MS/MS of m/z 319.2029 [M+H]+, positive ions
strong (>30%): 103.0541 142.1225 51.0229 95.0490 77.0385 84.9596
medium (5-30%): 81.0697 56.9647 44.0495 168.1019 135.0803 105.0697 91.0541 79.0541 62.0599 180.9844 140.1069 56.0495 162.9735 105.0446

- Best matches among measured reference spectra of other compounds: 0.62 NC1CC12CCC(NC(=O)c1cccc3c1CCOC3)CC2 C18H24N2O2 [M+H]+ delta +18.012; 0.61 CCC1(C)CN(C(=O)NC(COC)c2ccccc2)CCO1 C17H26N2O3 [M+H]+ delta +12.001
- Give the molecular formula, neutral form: C18H26N2O3
- Any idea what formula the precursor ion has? C18H27N2O3+
- Key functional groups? methoxy; urea; benzene ring
- Inferred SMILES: COCC(NC(=O)N1CCOCC2(CCC2)C1)c1ccccc1
- Instrument: Orbitrap ID-X, MSn scans merged into one pseudo-MS2
- Which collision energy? merged NCE 20/30/40/60
